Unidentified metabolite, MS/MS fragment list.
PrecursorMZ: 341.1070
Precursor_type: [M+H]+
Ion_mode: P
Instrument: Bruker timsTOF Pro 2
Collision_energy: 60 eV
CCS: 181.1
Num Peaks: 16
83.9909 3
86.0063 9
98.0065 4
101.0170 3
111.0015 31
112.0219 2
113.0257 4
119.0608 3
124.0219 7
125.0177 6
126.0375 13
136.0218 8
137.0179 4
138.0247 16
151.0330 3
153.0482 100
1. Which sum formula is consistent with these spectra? C17H16N4O2S
2. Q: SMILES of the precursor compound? c1csc(N2CCCC2c2nc(-c3ccc4c(c3)CCO4)no2)n1
